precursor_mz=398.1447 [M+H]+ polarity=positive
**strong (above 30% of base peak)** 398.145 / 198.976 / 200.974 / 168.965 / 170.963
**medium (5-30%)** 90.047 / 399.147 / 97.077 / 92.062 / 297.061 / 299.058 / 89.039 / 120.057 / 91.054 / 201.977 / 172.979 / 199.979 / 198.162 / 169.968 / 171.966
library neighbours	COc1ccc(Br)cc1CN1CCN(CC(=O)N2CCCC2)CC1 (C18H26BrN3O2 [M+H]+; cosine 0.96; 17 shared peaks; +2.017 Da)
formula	C18H28BrN3O2
rdbe	6
smiles	CCC(C)NC(=O)CN1CCN(Cc2cc(Br)ccc2OC)CC1
instrument	Bruker timsTOF Pro 2
collision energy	20/40/60 eV combined
ccs	187.3
